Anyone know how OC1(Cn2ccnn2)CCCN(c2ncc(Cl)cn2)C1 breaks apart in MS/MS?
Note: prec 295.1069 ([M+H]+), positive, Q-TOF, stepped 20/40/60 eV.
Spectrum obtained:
ABUNDANT (over 30%): m/z 208.0647 [C10H11ClN3+], 295.1078 [C12H16ClN6O+]
LESS ABUNDANT (5 to 30%): m/z 112.9907 [C4H2ClN2+], 130.0176 [C4H5ClN3+], 142.0175 [C5H5ClN3+], 156.0333 [C6H7ClN3+], 168.0332 [C7H7ClN3+], 180.0332 [C8H7ClN3+], 192.0332 [C9H7ClN3+], 196.0647 [C9H11ClN3+], 226.0753 [C10H13ClN3O+], 277.0974 [C12H14ClN6+]
LOW ABUNDANCE (up to 5%): m/z 77.0393, 97.0654 [C6H9O+], 115.0062 [C4H4ClN2+], 140.0016 [C5H3ClN3+], 154.0179 [C6H5ClN3+], 167.0280, 193.0410, 194.0485 [C9H9ClN3+]
Ion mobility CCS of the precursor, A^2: 158.8
